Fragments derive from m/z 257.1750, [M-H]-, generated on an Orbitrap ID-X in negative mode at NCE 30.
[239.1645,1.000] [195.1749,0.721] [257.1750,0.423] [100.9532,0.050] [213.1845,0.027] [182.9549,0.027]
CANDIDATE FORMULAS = C15H27FS (+2.0 ppm), C14H26O4 (-3.2 ppm)
FORMULA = C14H26O4
CLASS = Fatty Acyls / Fatty acids and conjugates
NP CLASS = Fatty acids > Fatty Acids and Conjugates
SMILES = O=C(O)CCCCCCCCCCCCC(=O)O
NAME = Tetradecanedioic acid
